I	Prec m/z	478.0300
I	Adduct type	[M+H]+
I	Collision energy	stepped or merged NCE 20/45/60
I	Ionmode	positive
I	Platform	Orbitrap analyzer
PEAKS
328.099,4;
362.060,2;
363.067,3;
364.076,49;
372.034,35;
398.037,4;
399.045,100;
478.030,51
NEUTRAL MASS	477.0229
PRECURSOR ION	C20H15Cl2FN5O2S+
FRAGMENTS	399.045 C19H12Cl2FN5+; 398.037 C19H11Cl2FN5+; 364.076 C19H12ClFN5+
FORMULA	C20H14Cl2FN5O2S
RDBE	15
GROUPS	aniline nitrogen; sulfonamide; benzene ring; pyridine; pyrimidine; aryl fluoride; aryl chloride
SMILES	CS(=O)(=O)Nc1cc(-c2ccc3ncnc(Nc4ccc(F)c(Cl)c4)c3c2)cnc1Cl
